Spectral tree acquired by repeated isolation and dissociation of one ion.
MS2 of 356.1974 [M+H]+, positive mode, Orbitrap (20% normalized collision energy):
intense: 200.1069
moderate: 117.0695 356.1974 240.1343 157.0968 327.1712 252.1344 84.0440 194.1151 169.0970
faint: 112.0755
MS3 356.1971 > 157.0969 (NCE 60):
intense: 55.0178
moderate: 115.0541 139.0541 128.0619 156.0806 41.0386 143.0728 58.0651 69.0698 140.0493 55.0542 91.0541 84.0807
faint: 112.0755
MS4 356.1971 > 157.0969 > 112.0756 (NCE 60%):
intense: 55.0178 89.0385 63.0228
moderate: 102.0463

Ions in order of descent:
C20H26N3O3+ -(C13H13NO)-> C7H13N2O2+ -(CH3NO)-> C6H10NO+
{"formula": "C20H25N3O3", "smiles": "CC1(C(=O)NC2CC(=O)N(C3CC3c3ccccc3)C2)CCC(=O)NC1"}
